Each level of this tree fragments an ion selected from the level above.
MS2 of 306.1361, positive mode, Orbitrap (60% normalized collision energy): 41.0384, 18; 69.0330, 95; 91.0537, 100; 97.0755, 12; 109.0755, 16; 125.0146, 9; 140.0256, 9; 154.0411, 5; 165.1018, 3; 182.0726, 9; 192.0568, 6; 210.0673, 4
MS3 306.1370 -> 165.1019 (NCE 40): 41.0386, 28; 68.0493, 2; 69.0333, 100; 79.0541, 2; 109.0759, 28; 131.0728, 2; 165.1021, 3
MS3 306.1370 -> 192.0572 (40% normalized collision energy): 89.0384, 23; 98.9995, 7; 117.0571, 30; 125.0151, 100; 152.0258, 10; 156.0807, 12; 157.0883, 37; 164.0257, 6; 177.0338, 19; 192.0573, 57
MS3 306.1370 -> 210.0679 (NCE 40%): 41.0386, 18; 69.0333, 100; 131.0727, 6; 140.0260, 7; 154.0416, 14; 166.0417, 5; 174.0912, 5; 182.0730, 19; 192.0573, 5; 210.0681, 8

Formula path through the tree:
C16H21ClN3O+ -(C7H8ClN)-> C9H13N2O+
C16H21ClN3O+ -(C5H10N2O)-> C11H11ClN+
C16H21ClN3O+ -(C5H8N2)-> C11H13ClNO+
adduct: [M+H]+
formula: C16H20ClN3O
smiles: Cc1cc(C)n(CC(C)C(=O)Nc2cc(Cl)ccc2C)n1
